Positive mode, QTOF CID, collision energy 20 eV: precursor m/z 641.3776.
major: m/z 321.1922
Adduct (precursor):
[2M+H]+
Provide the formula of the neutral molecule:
C16H24N4O3
Best-matching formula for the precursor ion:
C32H49N8O6+
